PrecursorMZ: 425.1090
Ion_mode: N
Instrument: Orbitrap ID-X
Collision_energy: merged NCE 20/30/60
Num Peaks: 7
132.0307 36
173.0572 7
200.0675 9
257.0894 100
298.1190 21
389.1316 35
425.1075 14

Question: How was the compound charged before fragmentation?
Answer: [M+Cl]-
Question: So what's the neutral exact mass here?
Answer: 390.1400
Question: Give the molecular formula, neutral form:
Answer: C15H18N8O5
Question: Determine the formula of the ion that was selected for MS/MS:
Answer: C15H18ClN8O5-
Question: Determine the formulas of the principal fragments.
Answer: 389.1316 C15H17N8O5-
Question: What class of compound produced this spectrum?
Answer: Nucleosides, nucleotides, and analogues > Purine nucleosides
Question: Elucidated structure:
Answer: CNC(=O)c1cnn(-c2nc(N)c3ncn(C4OC(CO)C(O)C4O)c3n2)c1
Question: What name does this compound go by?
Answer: Regadenoson
